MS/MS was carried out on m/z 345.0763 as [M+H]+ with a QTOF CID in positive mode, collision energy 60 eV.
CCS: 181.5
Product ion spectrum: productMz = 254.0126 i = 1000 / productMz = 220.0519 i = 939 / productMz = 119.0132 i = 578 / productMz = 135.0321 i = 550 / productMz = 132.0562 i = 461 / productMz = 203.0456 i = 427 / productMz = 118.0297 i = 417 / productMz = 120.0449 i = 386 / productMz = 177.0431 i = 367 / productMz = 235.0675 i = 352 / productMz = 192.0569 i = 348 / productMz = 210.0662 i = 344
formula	C16H13ClN4O3
name	methyl 2-[1-chloro-2-(1-methyl-1H-pyrazol-4-yl)ethenyl]-4-oxo-3,4-dihydroquinazoline-7-carboxylate
smiles	c1cc2c(=O)[nH]c(C(Cl)=Cc3cnn(C)c3)nc2cc1C(=O)OC
